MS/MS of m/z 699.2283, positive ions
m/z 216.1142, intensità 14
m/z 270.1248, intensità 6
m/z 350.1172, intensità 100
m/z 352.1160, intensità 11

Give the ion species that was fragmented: [2M+H]+
Neutral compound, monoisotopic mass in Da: 349.1096
Which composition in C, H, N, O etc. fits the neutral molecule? C16H19N3O4S
Assigned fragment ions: 350.1172 C16H20N3O4S+, 270.1248 C15H16N3O2+, 216.1142 C12H14N3O+
Structure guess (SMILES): CCc1cc(=O)[nH]c(-c2cccc(NC(=O)CCS(C)(=O)=O)c2)n1
Instrument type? Bruker timsTOF Pro 2
Which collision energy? 20/40/60 eV combined
Collision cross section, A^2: 247.9
